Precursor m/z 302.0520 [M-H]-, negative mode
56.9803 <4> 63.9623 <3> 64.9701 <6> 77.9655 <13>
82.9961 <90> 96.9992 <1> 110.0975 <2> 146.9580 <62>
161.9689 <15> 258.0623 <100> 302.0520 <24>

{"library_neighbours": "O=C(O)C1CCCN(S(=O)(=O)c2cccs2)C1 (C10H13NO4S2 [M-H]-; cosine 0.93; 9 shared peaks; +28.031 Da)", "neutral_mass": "303.0599", "candidate_formulas": "C7H9F4N5O4 (+0.7 ppm), C8H13F3N3O4P (-1.0 ppm), C15H14ClN3S (-1.4 ppm), C12H17NO4S2 (-2.1 ppm), C12H9N5O5 (-3.6 ppm); 23 CHNOPSFCl formulas within 5 ppm", "formula": "C12H17NO4S2", "precursor_ion": "C12H16NO4S2-", "fragments": "258.0623 C11H16NO2S2-; 161.9689 C4H4NO2S2-; 146.9580 C4H3O2S2-; 82.9961 C4H3S-; 77.9655 NO2S-", "smiles": "CC(C)C1(C(=O)O)CCN(S(=O)(=O)c2cccs2)C1", "instrument": "Orbitrap ID-X, MSn scans merged into one pseudo-MS2", "collision_energy": "stepped or merged NCE 20/30/40/60"}
